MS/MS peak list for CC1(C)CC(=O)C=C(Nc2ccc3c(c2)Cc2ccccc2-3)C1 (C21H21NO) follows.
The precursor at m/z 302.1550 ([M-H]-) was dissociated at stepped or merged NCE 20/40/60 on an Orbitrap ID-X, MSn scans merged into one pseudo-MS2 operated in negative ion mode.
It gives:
[
(180.0810, 100) <C13H10N->
(302.1536, 65) <C21H20NO->
(286.1223, 21) <C20H16NO->
(179.0734, 16) <C13H9N->
(204.0810, 14) <C15H10N->
(244.1120, 13) <C18H14N->
(179.0858, 10) <C14H11->
(57.0339, 3)
(203.0732, 3) <C15H9N->
]
